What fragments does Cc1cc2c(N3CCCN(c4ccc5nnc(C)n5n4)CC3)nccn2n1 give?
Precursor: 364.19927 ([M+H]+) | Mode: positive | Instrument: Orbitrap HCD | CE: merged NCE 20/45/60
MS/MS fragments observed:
m/z 161.08225 = 10 [C8H9N4+], 162.07747 = 12 [C7H8N5+], 187.09801 = 9 [C10H11N4+], 188.09312 = 27 [C9H10N5+], 189.11348 = 23 [C10H13N4+], 190.10877 = 11 [C9H12N5+], 215.12937 = 15 [C12H15N4+], 364.19900 = 100 [C18H22N9+].
